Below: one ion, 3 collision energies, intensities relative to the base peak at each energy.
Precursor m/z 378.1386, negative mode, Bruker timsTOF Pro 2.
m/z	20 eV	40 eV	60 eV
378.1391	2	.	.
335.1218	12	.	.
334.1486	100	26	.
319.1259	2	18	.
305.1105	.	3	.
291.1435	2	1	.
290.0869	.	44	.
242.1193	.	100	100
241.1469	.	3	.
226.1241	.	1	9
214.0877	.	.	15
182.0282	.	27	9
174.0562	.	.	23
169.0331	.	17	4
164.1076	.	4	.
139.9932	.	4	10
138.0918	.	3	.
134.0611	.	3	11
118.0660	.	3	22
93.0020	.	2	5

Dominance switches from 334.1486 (C18H24NO3S-) to 242.1193 (C15H16NO2-) across the collision energy range.
State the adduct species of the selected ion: [M-H]-
Best-fit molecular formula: C19H25NO5S
Identify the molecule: 2-({1-[4-(ethanesulfonyl)phenyl]ethyl}carbamoyl)spiro[3.3]heptane-2-carboxylic acid
What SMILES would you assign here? CCS(=O)(=O)c1ccc(C(C)NC(=O)C2(C(=O)O)CC3(CCC3)C2)cc1
